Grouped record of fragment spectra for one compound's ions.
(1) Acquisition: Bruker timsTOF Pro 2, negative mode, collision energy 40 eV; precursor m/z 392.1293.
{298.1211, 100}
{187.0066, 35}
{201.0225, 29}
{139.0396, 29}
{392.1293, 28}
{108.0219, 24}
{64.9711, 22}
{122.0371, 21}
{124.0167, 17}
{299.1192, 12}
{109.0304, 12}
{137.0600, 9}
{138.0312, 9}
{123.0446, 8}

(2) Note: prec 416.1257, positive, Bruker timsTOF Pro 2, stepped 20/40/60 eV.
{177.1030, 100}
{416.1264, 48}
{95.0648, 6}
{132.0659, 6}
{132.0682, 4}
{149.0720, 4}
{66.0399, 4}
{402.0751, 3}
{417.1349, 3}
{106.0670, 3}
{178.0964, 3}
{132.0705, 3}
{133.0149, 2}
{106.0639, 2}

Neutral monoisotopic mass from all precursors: 393.1366 from 392.1293 as [M-H]-; 393.1365 from 416.1257 as [M+Na]+.
{"formula": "C18H23N3O5S", "fragments": "from the [M+Na]+ precursor, 177.1030 C10H13N2O+; 149.0720 C8H9N2O+; 132.0682 C8H8N2+", "smiles": "COc1ccc(S(=O)(=O)NCc2ccc(N3CCOCC3)nc2)cc1OC", "name": "3,4-dimethoxy-N-{[6-(morpholin-4-yl)pyridin-3-yl]methyl}benzene-1-sulfonamide"}
